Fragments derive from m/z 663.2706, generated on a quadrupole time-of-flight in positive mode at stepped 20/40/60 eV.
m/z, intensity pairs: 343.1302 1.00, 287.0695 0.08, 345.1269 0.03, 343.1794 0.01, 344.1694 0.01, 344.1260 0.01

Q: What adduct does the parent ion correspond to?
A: [2M+Na]+
Q: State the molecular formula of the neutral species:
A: C16H21ClN4O
Q: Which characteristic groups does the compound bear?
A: urea, benzene ring, pyrazole, aryl chloride
Q: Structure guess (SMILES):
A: C(=O)(Nc1ccnn1C(C)(C)C)N(C)Cc1ccc(Cl)cc1
